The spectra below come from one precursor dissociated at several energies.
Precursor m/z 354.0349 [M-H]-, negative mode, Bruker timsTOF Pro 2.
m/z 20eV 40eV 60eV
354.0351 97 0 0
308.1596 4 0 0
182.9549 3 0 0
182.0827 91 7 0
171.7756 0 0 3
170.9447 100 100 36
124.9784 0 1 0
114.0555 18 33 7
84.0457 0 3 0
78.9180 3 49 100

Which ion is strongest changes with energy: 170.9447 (C6H4BrO-) at the low end, 78.9180 (Br-) at the high end.
Formula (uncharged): C15H18BrNO4. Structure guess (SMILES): C(CCC(=O)N1CCC(C(=O)O)C1)Oc1ccccc1Br.
